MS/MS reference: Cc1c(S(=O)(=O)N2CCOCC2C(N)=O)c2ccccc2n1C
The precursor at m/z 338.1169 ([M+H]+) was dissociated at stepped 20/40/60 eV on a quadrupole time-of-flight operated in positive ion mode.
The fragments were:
m/z 160.076, Int. 999
m/z 208.044, Int. 632
m/z 144.082, Int. 163
m/z 117.058, Int. 70
m/z 143.074, Int. 42
m/z 115.055, Int. 29
m/z 132.081, Int. 29
m/z 91.055, Int. 25
CCS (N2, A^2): 166.5
